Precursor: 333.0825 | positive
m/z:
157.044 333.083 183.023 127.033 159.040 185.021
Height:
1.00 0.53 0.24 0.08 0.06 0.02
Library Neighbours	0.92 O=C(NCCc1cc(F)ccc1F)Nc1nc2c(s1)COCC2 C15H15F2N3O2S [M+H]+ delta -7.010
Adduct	[M+H]+
Candidate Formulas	C15H13FN4O2S (+2.7 ppm), C13H15F2N2O4P (+4.4 ppm), C12H14F6N2S (-8.9 ppm); 90 CHNOPSFCl formulas within 10 ppm
Formula	C15H13FN4O2S
Precursor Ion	C15H14FN4O2S+
Fragments	127.033 C5H7N2S+
Groups	nitrile; urea; benzene ring; thiazole; aryl fluoride
Name	1-[(5-cyano-2-fluorophenyl)methyl]-3-{4H,6H,7H-pyrano[4,3-d][1,3]thiazol-2-yl}urea
Smiles	N#Cc1ccc(F)c(CNC(=O)Nc2nc3c(s2)COCC3)c1
Instrument	Bruker timsTOF Pro 2
Collision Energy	20 eV
Ccs	183.9
